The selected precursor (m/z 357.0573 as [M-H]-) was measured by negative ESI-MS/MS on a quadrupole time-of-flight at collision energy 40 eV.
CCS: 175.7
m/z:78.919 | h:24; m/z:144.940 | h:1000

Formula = C13H19BrN4O3
Fragments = 144.940 C3H2BrN2-
Diagnostic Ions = 78.919 = bromide
Smiles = N(CCn1cc(Br)cn1)C(=O)CN1CCCCC(O)C1=O
